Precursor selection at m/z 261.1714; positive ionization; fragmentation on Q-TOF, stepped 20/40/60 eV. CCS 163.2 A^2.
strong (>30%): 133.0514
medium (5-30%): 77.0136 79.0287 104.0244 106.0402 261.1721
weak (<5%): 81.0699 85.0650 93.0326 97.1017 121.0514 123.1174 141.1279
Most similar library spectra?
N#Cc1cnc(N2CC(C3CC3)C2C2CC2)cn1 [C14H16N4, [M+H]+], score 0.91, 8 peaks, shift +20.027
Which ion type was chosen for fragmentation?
[M+H]+
Uncharged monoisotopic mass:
260.1637
Which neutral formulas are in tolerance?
C14H20N4O (+1.6 ppm), C13H25ClN2O (-5.4 ppm), C9H20F4N4 (+6.6 ppm), C7H17FN10 (+7.5 ppm); 8 CHNOPSFCl formulas within 10 ppm
MolecularFormula:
C14H20N4O
Which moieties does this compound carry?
nitrile
Structure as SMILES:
CC(C)(C)C1OCCC1CNc1cnc(C#N)cn1
